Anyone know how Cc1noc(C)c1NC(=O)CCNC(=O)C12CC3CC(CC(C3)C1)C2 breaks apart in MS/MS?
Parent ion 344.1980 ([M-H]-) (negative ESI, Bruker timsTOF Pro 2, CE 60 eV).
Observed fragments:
+ [≤ 5 %]: 111.0561; 177.1284; 204.1391 | ++ [5–30 %]: 123.0201; 138.0439 | +++ [> 30 %]: 178.1237
Collision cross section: 188.6
